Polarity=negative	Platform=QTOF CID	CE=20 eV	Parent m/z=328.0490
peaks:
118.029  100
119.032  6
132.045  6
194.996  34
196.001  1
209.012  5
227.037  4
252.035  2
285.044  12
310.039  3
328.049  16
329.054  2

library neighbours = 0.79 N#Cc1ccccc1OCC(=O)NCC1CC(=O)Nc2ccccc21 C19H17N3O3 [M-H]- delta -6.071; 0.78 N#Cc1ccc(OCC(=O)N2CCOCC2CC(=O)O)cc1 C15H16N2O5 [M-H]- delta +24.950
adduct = [M-H]-
formula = C16H12ClN3O3
smiles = N#Cc1ccccc1OCC(=O)Nc1cccc(Cl)c1C(N)=O
